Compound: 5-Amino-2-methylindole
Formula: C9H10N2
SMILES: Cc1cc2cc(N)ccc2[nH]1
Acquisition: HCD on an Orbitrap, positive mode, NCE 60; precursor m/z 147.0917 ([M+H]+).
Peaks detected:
53.038   4
77.038   17 C6H5+
78.046   2
79.041   3
80.049   6
102.046   3
103.054   61
104.049   22
105.044   6
105.057   21
120.081   3
129.057   3 C9H7N+
130.065   17 C9H8N+
131.060   27 C8H7N2+
131.072   4 C9H9N+
132.068   100 C8H8N2+
145.076   7
146.084   3 C9H10N2+
